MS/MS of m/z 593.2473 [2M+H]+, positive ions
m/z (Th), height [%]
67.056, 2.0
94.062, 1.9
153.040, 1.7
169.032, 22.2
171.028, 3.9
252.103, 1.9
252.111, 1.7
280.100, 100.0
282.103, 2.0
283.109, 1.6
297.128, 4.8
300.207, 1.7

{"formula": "C14H20N2O3S", "groups": "amide, sulfonamide, benzene ring", "smiles": "N(C1CCCC1C(N)=O)S(=O)(=O)c1ccc(CC)cc1", "instrument": "Bruker timsTOF Pro 2", "collision_energy": "40 eV", "ccs": "235.9"}
